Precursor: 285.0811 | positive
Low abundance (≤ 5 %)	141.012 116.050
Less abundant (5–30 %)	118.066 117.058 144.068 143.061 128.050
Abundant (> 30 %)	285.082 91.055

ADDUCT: [M+H]+
CANDIDATE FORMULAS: C14H12N4OS (+2.3 ppm), C11H18F2O2S2 (+7.7 ppm), C16H10F2N2O (-8.1 ppm); 39 CHNOPSFCl formulas within 10 ppm
FORMULA: C14H12N4OS
PRECURSOR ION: C14H13N4OS+
NAME: 2-(2,3-dihydro-1H-indol-1-yl)-7-methyl-5H-[1,3,4]thiadiazolo[3,2-a]pyrimidin-5-one
SMILES: Cc1cc(=O)n2nc(N3CCc4ccccc43)sc2n1
INSTRUMENT: Bruker timsTOF Pro 2
COLLISION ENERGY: stepped 20/40/60 eV
CCS: 160.8
